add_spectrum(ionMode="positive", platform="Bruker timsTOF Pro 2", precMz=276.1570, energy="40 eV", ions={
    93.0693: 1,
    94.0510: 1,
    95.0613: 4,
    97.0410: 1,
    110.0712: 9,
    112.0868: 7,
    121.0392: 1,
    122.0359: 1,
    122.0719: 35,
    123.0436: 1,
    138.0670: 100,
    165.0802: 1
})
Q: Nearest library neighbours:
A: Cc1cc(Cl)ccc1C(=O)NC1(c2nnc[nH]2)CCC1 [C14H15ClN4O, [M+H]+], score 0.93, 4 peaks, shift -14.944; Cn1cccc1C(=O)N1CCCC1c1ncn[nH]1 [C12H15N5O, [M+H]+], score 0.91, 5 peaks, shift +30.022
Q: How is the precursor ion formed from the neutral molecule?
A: [M+H]+
Q: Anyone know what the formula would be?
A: C12H17N7O
Q: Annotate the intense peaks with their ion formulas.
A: 138.0670 C6H8N3O+, 122.0719 C6H8N3+, 112.0868 C5H10N3+, 110.0712 C5H8N3+, 95.0613 C5H7N2+
Q: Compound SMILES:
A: Cc1cc(NC(=O)NC2CCCn3ncnc32)n(C)n1
Q: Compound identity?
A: 3-(1,3-dimethyl-1H-pyrazol-5-yl)-1-{5H,6H,7H,8H-[1,2,4]triazolo[1,5-a]pyridin-8-yl}urea
